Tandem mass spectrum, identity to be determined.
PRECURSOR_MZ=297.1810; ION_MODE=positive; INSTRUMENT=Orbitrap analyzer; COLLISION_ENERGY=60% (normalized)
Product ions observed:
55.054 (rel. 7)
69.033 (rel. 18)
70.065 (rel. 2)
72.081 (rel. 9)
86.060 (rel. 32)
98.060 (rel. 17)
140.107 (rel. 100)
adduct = [M+H]+
neutral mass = 296.1736
precursor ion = C15H25N2O4+
formula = C15H24N2O4
smiles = CC(C)C(C(=O)N1CC2COCC(C1)O2)N1CCCC1=O
